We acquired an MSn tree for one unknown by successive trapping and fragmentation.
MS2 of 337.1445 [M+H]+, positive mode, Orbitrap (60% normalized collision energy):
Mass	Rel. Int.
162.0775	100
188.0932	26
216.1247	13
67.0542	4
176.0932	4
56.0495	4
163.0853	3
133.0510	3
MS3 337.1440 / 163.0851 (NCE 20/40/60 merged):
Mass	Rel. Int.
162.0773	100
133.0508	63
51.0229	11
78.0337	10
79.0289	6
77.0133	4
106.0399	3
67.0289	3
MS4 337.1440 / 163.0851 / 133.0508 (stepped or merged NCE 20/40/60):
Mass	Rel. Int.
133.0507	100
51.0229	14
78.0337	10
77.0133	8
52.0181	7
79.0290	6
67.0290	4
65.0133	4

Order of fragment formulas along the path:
C14H21N6O2S+, minus C7H12NO2S gives C7H9N5+, minus CH4N gives C6H5N4+
Based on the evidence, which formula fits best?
C14H20N6O2S
Predicted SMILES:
Cn1ncc2c(N3CCC(NS(=O)(=O)C4CC4)CC3)ncnc21
Name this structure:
N-(1-{1-methyl-1H-pyrazolo[3,4-d]pyrimidin-4-yl}piperidin-4-yl)cyclopropanesulfonamide
